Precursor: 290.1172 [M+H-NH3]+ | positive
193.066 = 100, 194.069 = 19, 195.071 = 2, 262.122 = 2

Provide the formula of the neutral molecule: C19H18N2O2. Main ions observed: 193.066 C14H9O+. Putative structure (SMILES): NC(=O)C1CCCN1C(=O)c1ccc2c(c1)Cc1ccccc1-2. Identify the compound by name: 1-(9H-fluorene-2-carbonyl)pyrrolidine-2-carboxamide. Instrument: Bruker timsTOF Pro 2. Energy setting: 20 eV. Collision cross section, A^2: 167.1.
